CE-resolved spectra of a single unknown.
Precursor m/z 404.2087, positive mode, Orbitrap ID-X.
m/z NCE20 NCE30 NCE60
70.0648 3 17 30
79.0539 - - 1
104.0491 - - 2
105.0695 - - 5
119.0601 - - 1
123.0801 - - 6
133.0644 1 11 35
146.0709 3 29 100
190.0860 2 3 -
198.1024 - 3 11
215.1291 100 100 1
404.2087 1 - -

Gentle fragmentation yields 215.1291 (C12H15N4+) as the main ion, while stronger fragmentation makes 146.0709 (C8H8N3+) the main ion.
Adduct	[M+H]+
Fragments	215.1291 C12H15N4+; 198.1024 C12H12N3+; 146.0709 C8H8N3+; 133.0644 C9H9O+; 70.0648 C4H8N+
Formula	C23H25N5O2
Smiles	Cc1cc(C)cc(C(=O)NCC(=O)N2CCCC2c2nc(-c3ccccc3)n[nH]2)c1
